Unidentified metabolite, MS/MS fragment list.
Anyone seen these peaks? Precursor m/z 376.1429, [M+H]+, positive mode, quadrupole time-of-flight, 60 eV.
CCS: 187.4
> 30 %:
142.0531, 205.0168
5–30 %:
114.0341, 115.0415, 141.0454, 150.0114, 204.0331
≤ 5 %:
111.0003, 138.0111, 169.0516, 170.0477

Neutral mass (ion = [M+H]+): 376.1429 - 1.0073 = 375.1356 Da.
Accurate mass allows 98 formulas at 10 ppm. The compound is C19H22ClN3O3 (+1.7 ppm, 10 rings plus double bonds).
Taking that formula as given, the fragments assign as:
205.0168 C10H6ClN2O+, loss of C9H17NO2
204.0331 C10H7ClN3+, loss of C9H16O3
142.0531 C9H6N2+, loss of C10H17ClNO3
141.0454 C9H5N2+, loss of C10H18ClNO3
These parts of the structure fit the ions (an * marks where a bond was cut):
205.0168 *C(=O)c1ccn(-c2ccccc2Cl)n1
142.0531 *c1ccn(-c2ccccc2*)n1
141.0454 *c1ccn(-c2ccccc2*)n1
Compound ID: 11-[1-(2-chlorophenyl)-1H-pyrazole-3-carbonyl]-3,8-dioxa-11-azaspiro[5.6]dodecane; molecular formula C19H22ClN3O3; SMILES O=C(c1ccn(-c2ccccc2Cl)n1)N1CCOCC2(CCOCC2)C1
